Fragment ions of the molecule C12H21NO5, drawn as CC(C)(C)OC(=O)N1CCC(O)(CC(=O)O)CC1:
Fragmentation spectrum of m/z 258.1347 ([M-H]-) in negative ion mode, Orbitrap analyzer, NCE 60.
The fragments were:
41.003 : 18 / 41.998 : 34 / 57.034 : 28 / 59.013 : 100 / 73.065 : 11 / 96.081 : 2.
